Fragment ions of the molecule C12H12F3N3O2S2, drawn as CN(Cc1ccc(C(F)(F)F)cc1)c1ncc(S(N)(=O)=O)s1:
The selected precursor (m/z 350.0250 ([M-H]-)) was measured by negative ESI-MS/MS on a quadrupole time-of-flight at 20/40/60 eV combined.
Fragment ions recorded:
[77.967|18; 78.974|12; 79.940|5; 111.998|24; 127.021|5; 134.945|8; 190.983|48; 350.025|100]
CCS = 182.2
